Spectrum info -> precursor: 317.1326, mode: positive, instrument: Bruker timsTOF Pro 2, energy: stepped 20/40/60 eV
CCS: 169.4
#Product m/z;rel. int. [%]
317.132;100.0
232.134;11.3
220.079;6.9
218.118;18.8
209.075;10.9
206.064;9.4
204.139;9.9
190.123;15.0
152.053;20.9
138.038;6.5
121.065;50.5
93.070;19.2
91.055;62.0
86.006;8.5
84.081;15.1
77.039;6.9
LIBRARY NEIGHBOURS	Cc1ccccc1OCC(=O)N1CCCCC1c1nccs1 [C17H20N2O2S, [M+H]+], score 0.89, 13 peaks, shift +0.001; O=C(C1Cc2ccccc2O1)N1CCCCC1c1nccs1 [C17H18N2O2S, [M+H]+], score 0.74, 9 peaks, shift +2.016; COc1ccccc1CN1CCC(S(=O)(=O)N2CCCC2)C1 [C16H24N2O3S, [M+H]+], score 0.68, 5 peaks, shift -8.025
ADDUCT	[M+H]+
NEUTRAL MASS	316.1245
FORMULA	C17H20N2O2S
DIAGNOSTIC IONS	84.081 = tetrahydropyridinium (piperidine type); 77.039 = phenyl
GROUPS	amide; benzene ring; piperidine; thiazole
SMILES	Cc1ccc(OCC(=O)N2CCCCC2c2nccs2)cc1
